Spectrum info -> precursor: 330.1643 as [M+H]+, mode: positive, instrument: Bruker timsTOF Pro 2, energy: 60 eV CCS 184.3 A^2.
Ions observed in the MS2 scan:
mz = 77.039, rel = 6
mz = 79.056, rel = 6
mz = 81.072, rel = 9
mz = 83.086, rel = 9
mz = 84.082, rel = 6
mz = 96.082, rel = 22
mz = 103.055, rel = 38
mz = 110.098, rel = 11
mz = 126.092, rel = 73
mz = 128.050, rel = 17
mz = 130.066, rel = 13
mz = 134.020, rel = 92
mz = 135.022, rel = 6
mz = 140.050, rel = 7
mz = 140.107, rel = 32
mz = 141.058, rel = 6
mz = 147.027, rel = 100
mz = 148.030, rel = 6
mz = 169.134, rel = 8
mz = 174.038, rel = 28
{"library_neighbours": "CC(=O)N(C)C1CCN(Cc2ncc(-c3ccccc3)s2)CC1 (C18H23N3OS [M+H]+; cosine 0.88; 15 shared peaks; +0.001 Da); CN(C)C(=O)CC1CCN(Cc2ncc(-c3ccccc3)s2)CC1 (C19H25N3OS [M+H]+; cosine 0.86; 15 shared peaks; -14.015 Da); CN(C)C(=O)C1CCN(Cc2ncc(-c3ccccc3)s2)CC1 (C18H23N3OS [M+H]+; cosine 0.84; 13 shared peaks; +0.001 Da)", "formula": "C18H23N3OS", "name": "N-methyl-2-{1-[(5-phenyl-1,3-thiazol-2-yl)methyl]piperidin-4-yl}acetamide", "smiles": "CNC(=O)CC1CCN(Cc2ncc(-c3ccccc3)s2)CC1"}
